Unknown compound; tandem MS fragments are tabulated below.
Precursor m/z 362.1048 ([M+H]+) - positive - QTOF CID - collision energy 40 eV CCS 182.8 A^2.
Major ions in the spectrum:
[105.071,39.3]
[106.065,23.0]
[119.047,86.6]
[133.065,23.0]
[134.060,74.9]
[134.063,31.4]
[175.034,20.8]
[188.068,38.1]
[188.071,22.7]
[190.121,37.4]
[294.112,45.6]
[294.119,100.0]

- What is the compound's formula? C18H19NO5S
- Elucidated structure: COc1cccc(CS(=O)(=O)N2CCC(C(=O)O)c3ccccc32)c1
